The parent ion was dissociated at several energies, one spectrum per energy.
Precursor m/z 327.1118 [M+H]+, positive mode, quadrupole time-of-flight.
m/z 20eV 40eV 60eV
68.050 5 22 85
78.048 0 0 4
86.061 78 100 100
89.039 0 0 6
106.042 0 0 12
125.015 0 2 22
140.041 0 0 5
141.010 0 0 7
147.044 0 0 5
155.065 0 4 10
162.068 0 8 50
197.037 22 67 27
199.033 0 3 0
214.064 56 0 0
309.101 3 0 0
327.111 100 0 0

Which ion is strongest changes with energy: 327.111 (C15H20ClN2O4+) at the low end, 86.061 (C4H8NO+) at the high end.
Annotate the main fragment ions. 214.064 C10H13ClNO2+, 197.037 C10H10ClO2+, 155.065 C9H12Cl+, 86.061 C4H8NO+, 68.050 C4H6N+
Molecular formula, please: C15H19ClN2O4
Please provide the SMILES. O=C(NCCc1cc(Cl)c2c(c1)OCCO2)C1CC(O)CN1
